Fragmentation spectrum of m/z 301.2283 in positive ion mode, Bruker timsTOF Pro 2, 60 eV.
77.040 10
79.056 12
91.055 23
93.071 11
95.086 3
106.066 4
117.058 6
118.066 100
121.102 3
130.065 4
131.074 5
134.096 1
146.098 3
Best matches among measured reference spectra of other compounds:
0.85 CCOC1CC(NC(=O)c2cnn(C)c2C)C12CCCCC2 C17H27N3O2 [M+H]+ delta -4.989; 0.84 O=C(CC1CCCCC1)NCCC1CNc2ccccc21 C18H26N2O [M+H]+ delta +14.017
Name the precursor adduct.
[M+H]+
exact_mass_neutral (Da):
300.2202
Give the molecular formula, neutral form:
C19H28N2O
Main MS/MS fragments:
131.074 C9H9N+; 130.065 C9H8N+; 118.066 C8H8N+; 117.058 C8H7N+; 93.071 C7H9+; 91.055 C7H7+; 79.056 C6H7+; 77.040 C6H5+
Identify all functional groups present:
amide, aniline nitrogen, benzene ring
SMILES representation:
O=C(CCC1CCCCC1)NCCC1CNc2ccccc21
Q: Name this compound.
3-cyclohexyl-N-[2-(2,3-dihydro-1H-indol-3-yl)ethyl]propanamide
